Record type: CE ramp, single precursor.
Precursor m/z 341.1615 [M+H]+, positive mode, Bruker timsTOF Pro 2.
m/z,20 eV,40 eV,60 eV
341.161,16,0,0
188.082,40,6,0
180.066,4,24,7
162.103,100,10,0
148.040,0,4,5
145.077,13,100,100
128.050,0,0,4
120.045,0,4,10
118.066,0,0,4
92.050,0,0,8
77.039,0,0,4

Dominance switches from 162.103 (C9H12N3+) to 145.077 (C9H9N2+) across the collision energy range.
Question: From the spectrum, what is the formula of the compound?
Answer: C18H20N4O3
Question: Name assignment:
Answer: methyl 2,4-dimethyl-5-{[(1-methyl-1H-1,3-benzodiazol-2-yl)methyl]carbamoyl}-1H-pyrrole-3-carboxylate
Question: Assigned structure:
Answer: COC(=O)c1c(C)[nH]c(C(=O)NCc2nc3ccccc3n2C)c1C
